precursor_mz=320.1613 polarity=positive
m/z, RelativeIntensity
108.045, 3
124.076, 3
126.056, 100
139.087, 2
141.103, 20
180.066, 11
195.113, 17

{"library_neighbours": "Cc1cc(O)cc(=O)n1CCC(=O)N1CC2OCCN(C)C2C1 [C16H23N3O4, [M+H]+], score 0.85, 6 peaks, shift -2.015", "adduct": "[M+H]+", "formula": "C16H21N3O4", "fragments": "195.113 C10H15N2O2+, 180.066 C9H10NO3+, 141.103 C7H13N2O+, 126.056 C6H8NO2+, 124.076 C7H10NO+", "groups": "amide, lactam, pyridine, piperidine", "smiles": "Cc1cc(O)cc(=O)n1CCC(=O)N1CCCC2C(=O)NCC21", "instrument": "Bruker timsTOF Pro 2", "collision_energy": "40 eV", "ccs": "179.0"}
